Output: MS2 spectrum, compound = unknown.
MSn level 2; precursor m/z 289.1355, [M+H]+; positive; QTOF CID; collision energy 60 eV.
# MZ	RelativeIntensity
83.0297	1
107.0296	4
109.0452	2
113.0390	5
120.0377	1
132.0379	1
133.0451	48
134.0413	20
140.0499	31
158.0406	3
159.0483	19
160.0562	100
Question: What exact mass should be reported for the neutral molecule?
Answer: 288.1274
Question: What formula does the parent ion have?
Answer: C16H18FN2O2+
Question: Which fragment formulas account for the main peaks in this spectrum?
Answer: 160.0562 C10H7FN+; 159.0483 C10H6FN+; 158.0406 C10H5FN+; 140.0499 C10H6N+; 113.0390 C9H5+
Question: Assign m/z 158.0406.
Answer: C10H5FN+
Question: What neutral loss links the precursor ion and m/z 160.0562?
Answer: C6H11NO2
Question: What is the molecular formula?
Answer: C16H17FN2O2
Question: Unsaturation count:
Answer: 9
Question: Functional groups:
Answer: carboxylic acid; tertiary amine; benzene ring; pyridine; piperidine; aryl fluoride
Question: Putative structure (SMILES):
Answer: c1(CN2CCCC(C(=O)O)C2)cc(F)cc2cccnc12
